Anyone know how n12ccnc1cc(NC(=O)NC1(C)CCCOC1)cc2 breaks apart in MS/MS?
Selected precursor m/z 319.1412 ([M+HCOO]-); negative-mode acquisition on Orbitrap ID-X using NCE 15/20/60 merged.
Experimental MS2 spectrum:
**Large (>30%)** 273.1357 [C14H17N4O2-]; 132.0562 [C7H6N3-]
**Medium (5-30%)** 44.9977
**Small (<5%)** 106.0405
